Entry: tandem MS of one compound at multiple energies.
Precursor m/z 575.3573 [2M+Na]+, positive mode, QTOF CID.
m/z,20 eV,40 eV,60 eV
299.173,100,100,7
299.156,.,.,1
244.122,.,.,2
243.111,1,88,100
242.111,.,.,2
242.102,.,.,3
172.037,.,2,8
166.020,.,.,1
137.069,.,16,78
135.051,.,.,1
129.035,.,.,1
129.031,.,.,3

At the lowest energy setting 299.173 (C16H24N2NaO2+) is the base peak; at the highest, 243.111 (C12H16N2NaO2+) is.
{"fragments": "299.173 C16H24N2NaO2+; 243.111 C12H16N2NaO2+; 137.069 C5H10N2NaO+", "formula": "C16H24N2O2", "smiles": "C=CCN(C)C(=O)NCc1ccccc1OC(C)(C)C"}
